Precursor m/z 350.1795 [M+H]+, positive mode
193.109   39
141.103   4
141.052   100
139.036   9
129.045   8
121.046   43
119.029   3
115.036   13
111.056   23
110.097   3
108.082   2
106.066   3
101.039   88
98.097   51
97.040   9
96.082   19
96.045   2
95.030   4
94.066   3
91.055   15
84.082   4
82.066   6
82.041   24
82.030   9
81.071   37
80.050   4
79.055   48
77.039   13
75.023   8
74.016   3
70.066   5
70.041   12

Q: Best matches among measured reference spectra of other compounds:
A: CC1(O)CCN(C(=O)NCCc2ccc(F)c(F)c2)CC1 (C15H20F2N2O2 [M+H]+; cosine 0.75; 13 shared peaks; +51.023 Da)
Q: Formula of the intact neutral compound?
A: C17H21F2N5O
Q: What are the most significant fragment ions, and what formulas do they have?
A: 193.109 C9H13N4O+; 141.052 C8H7F2+; 98.097 C6H12N+
Q: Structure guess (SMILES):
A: CC(NC(=O)N1CCCC(Cn2ccnn2)C1)c1cccc(F)c1F
Q: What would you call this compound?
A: N-[1-(2,3-difluorophenyl)ethyl]-3-[(1H-1,2,3-triazol-1-yl)methyl]piperidine-1-carboxamide
Q: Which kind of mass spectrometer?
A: Bruker timsTOF Pro 2
Q: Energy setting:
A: 60 eV
Q: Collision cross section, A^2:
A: 179.6
